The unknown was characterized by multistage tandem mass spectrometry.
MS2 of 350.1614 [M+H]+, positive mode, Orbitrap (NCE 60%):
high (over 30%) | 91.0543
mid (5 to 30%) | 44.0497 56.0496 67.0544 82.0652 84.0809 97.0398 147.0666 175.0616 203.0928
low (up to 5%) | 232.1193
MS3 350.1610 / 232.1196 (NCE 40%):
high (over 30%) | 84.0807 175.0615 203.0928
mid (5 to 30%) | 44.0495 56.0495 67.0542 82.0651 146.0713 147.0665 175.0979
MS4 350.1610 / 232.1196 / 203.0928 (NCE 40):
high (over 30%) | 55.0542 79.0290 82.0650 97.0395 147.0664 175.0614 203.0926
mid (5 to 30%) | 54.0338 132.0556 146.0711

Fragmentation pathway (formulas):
C19H20N5O2+, minus C8H6O gives C11H14N5O+, minus CH3N gives C10H11N4O+
FORMULA	C19H19N5O2
SMILES	O=C(Cc1ccccc1)N1CCCC(c2nc(-c3cnccn3)no2)C1
